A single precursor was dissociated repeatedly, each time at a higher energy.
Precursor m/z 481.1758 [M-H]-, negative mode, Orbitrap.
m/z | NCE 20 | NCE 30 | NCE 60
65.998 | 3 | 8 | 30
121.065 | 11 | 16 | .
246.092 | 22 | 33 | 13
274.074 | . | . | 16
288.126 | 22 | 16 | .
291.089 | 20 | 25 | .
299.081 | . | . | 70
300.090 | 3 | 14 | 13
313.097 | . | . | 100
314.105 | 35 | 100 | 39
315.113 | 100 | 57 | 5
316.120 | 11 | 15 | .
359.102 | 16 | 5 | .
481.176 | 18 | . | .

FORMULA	C29H26N2O5
SMILES	Cc1noc(-c2ccc(-c3ccc(C4(C(=O)O)CC4)cc3)cc2)c1NC(=O)OC(C)c1ccccc1
